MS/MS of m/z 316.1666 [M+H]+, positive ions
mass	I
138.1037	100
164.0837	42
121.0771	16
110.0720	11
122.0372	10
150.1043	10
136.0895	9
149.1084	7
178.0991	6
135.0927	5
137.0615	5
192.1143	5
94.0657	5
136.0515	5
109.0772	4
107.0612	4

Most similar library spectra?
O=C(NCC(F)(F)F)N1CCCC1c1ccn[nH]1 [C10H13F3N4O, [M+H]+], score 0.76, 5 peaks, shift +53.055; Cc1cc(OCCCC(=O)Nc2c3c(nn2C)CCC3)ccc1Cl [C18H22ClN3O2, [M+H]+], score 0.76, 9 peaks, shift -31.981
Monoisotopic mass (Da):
315.1583
Candidate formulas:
C14H22FN3O4 (-0.4 ppm), C14H28ClF2NS (-1.8 ppm), C17H21N3O3 (+3.3 ppm); 33 CHNOPSFCl formulas within 10 ppm
Give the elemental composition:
C17H21N3O3
Interpreted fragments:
164.0837 C8H10N3O+, 138.1037 C7H12N3+, 122.0372 C5H4N3O+, 121.0771 C7H9N2+, 110.0720 C5H8N3+
Proposed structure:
COc1ccccc1OCCC(=O)Nc1c2c(nn1C)CCC2
Can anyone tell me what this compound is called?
3-(2-methoxyphenoxy)-N-{2-methyl-2H,4H,5H,6H-cyclopenta[c]pyrazol-3-yl}propanamide
MS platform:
Bruker timsTOF Pro 2
Collision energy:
40 eV
CCS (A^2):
174.7
